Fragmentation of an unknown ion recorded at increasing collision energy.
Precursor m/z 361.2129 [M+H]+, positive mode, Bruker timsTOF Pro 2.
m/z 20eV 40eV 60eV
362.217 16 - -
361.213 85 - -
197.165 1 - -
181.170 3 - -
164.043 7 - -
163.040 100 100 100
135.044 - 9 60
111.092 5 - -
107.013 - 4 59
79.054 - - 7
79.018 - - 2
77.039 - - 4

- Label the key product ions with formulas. 163.040 C9H7O3+; 135.044 C8H7O2+; 107.013 C6H3O2+
- Molecular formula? C20H28N2O4
- Deduced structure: C(=O)(c1ccc2c(c1)OCCO2)N1CCC(C(=O)NC(C)C(C)C)CC1
- Compound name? 1-(2,3-dihydro-1,4-benzodioxine-6-carbonyl)-N-(3-methylbutan-2-yl)piperidine-4-carboxamide
